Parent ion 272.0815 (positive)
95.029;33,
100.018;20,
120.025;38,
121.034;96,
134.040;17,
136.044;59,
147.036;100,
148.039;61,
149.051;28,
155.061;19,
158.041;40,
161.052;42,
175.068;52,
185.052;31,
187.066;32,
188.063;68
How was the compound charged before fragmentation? [M+H]+
Predicted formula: C12H9F4N3
Main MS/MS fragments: 188.063 C10H7FN3+, 187.066 C11H8FN2+, 185.052 C11H6FN2+, 175.068 C10H8FN2+, 161.052 C9H6FN2+, 155.061 C10H7N2+, 149.051 C8H6FN2+, 147.036 C8H4FN2+
Putative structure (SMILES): c1(NC2CC2C(F)(F)F)ncnc2ccc(F)cc12
Instrument: Bruker timsTOF Pro 2
Which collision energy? 60 eV
CCS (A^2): 156.1
